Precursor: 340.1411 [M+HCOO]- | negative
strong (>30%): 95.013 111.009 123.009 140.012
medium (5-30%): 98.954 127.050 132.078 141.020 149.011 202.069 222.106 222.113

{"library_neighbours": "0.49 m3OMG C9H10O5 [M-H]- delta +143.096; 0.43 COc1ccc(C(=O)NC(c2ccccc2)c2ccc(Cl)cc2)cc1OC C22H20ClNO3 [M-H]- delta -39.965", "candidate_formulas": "C16H17N5O (-1.4 ppm), C15H21NO5 (+3.1 ppm), C10H22ClN5O3 (+6.0 ppm), C16H22FNOS (+7.7 ppm), C8H18FN7O4 (+8.4 ppm); 19 CHNOPSFCl formulas within 10 ppm", "formula": "C15H21NO5", "fragments": "141.020 C6H5O4-, 140.012 C6H4O4-, 123.009 C6H3O3-, 111.009 C5H3O3-, 95.013 C5H3O2-", "rdbe": "6", "smiles": "CC1CCC(NC(=O)COc2coc(CO)cc2=O)CC1", "instrument": "Bruker timsTOF Pro 2", "collision_energy": "40 eV", "ccs": "265.1"}
